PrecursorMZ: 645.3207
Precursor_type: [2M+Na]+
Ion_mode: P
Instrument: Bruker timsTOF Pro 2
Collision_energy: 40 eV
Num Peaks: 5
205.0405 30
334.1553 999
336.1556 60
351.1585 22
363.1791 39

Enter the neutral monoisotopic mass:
311.1667
Give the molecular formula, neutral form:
C15H25N3O2S
Main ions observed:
205.0405 C8H10N2NaOS+
Suggested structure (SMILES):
CCc1cnc(CCNC(=O)N2CCC(C)C(OC)C2)s1
